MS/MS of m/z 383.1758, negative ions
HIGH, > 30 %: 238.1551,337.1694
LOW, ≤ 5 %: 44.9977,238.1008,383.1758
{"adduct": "[M+HCOO]-", "neutral_mass": "338.1776", "candidate_formulas": "C16H26N4O2S (-0.1 ppm), C16H32ClO3P (-0.5 ppm), C15H28ClFN2O3 (+1.0 ppm); 18 CHNOPSFCl formulas within 5 ppm", "formula": "C16H26N4O2S", "neutral_losses": "CH2O2 (formic acid from the adduct) to 337.1694", "smiles": "CC(C)(C)NC(=O)N1CCC(CNC(=O)Nc2cccs2)CC1", "instrument": "Orbitrap ID-X", "collision_energy": "NCE 15%"}
